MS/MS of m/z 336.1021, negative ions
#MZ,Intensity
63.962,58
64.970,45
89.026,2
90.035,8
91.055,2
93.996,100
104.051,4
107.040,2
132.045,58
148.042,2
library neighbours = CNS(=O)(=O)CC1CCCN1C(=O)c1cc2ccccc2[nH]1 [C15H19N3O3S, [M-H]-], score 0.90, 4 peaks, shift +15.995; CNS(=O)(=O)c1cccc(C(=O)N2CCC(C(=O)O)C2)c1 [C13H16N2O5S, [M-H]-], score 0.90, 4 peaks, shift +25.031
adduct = [M-H]-
neutral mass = 337.1096
formula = C15H19N3O4S
fragments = 132.045 C8H6NO-, 93.996 CH4NO2S-, 90.035 C6H4N-, 64.970 HO2S-, 63.962 O2S-
groups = amide, sulfonamide, pyridine, piperidine, furan
smiles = CNS(=O)(=O)C1CCCN(C(=O)c2cc3nc(C)ccc3o2)C1
name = N-methyl-1-{5-methylfuro[3,2-b]pyridine-2-carbonyl}piperidine-3-sulfonamide
instrument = Bruker timsTOF Pro 2
collision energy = 60 eV
ccs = 180.8
